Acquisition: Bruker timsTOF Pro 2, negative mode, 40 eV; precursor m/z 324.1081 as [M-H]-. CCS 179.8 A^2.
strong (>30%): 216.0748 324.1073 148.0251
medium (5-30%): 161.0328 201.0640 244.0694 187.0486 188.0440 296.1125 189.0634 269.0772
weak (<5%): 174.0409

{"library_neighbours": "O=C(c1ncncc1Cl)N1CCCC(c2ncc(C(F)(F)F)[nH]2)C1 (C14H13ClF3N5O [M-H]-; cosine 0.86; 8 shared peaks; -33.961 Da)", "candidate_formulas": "C14H14F3N5O (+1.0 ppm), C11H24ClN5S2 (-2.4 ppm), C13H19ClF3N3O (-4.6 ppm); 48 CHNOPSFCl formulas within 10 ppm", "formula": "C14H14F3N5O", "rdbe": "9", "groups": "amide; piperidine; imidazole; trifluoromethyl", "smiles": "O=C(c1cnccn1)N1CCCC(c2ncc(C(F)(F)F)[nH]2)C1"}
